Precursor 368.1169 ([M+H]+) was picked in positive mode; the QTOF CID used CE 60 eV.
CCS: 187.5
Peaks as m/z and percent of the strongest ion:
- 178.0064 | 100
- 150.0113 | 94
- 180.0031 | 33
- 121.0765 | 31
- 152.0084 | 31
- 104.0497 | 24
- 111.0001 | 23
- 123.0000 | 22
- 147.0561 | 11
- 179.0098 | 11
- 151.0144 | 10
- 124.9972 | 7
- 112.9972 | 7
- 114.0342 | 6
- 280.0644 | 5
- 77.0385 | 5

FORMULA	C20H18ClN3O2
GROUPS	amide, benzene ring, pyridine, aryl chloride
SMILES	c1(Cl)ccccc1-c1noc(C)c1C(=O)Nc1ccc(C2CCC2)cn1
